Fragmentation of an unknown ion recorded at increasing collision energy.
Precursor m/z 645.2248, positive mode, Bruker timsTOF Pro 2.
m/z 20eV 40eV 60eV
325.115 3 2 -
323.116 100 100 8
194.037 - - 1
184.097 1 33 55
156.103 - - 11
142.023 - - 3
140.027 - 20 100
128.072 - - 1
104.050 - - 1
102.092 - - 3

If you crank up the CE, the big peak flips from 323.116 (C16H20ClN2O3+) to 140.027 (C7H7ClN+).
Question: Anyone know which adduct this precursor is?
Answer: [2M+H]+
Question: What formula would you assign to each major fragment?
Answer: 323.116 C16H20ClN2O3+, 184.097 C9H14NO3+, 156.103 C8H14NO2+, 140.027 C7H7ClN+
Question: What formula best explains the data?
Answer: C16H19ClN2O3
Question: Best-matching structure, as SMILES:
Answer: O=C(C1CC(=O)N(c2ccccc2Cl)C1)N1CCCOCC1
